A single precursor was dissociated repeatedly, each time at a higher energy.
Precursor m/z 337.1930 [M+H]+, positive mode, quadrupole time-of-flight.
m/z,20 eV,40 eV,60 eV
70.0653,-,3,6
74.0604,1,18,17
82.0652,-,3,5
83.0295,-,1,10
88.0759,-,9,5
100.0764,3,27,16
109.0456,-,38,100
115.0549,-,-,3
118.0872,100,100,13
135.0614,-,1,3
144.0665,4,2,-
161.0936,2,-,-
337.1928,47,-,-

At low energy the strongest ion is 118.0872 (C5H12NO2+), but at high energy 109.0456 (C7H6F+) outgrows it.
1. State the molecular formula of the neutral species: C18H25FN2O3
2. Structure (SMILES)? O=C(NCC1(c2ccc(F)cc2)CCCC1)N1CCOC(CO)C1
